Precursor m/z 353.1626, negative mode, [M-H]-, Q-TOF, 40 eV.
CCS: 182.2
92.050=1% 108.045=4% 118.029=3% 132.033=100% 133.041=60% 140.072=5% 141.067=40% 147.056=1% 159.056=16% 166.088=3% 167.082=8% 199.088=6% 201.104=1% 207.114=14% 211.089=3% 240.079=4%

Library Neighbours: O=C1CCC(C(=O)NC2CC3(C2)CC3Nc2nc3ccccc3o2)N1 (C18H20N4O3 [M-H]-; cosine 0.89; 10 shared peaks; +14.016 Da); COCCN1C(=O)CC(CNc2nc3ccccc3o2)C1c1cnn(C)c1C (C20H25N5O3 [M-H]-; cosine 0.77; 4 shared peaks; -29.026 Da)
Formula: C19H22N4O3
Precursor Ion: C19H21N4O3-
Fragments: 207.114 C11H15N2O2-; 159.056 C9H7N2O-; 141.067 C6H9N2O2-; 133.041 C7H5N2O-; 132.033 C7H4N2O-
Smiles: CN1C(=O)CCC1C(=O)NC1CC2(C1)CC2Nc1nc2ccccc2o1
